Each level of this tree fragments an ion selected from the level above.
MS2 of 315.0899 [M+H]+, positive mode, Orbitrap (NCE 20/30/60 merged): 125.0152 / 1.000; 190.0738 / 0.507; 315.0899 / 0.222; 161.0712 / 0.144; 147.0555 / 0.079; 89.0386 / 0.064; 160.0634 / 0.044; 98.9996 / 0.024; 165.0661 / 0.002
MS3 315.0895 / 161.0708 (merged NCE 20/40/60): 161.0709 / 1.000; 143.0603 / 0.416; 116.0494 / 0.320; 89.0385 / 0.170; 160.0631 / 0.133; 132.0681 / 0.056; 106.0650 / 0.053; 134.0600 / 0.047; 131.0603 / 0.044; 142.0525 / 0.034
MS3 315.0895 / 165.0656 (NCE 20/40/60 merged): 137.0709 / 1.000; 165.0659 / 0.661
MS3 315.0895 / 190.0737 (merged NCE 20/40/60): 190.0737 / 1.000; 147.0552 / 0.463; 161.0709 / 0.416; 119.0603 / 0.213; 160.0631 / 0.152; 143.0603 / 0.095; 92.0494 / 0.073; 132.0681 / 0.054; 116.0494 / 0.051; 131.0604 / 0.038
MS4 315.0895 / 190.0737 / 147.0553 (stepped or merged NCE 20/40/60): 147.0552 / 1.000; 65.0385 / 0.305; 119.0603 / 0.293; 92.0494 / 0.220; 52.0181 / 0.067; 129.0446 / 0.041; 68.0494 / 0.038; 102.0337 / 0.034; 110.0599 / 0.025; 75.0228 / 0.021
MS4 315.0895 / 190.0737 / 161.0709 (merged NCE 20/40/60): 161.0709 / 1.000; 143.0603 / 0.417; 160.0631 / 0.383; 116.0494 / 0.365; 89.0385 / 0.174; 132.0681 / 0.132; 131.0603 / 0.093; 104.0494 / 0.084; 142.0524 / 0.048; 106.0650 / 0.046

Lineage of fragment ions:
C17H16ClN2O2+, minus C8H7ClO gives C9H9N2O+
C17H16ClN2O2+, minus C7H6Cl gives C10H10N2O2+, minus C2H3O gives C8H7N2O+
C17H16ClN2O2+, minus C7H6Cl gives C10H10N2O2+, minus CHO gives C9H9N2O+
Formula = C17H15ClN2O2
Smiles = Nc1cc(OC)cc2ccc(OCc3cccc(Cl)c3)nc12
